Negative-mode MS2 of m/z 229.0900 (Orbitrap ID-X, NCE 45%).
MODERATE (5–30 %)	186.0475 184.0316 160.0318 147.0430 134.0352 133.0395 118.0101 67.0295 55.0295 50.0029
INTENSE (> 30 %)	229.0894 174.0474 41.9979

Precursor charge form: [M-H]-. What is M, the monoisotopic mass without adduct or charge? 230.0979. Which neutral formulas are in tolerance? C11H18O3S (-1.7 ppm), C12H11FN4 (+2.2 ppm), C9H12F2N4O (-2.8 ppm), C8H16F2O5 (+3.0 ppm). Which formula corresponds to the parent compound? C9H12F2N4O. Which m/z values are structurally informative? 41.9979 = cyanate. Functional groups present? secondary amine, piperazine, pyrimidine. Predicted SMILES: c1(C(F)F)cc(=O)nc(N2CCNCC2)[nH]1.
